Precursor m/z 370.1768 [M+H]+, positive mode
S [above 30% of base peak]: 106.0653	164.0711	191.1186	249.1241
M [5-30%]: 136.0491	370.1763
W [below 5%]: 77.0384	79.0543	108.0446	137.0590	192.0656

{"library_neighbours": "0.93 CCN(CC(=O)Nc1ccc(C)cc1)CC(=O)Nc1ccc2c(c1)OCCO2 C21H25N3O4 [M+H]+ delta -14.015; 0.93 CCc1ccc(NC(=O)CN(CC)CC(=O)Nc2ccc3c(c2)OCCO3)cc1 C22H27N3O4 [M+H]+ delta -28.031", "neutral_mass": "369.1689", "formula": "C20H23N3O4", "rdbe": "11", "smiles": "CCN(CC(=O)Nc1ccccc1)CC(=O)Nc1ccc2c(c1)OCCO2", "instrument": "Bruker timsTOF Pro 2", "collision_energy": "20/40/60 eV combined", "ccs": "194.9"}
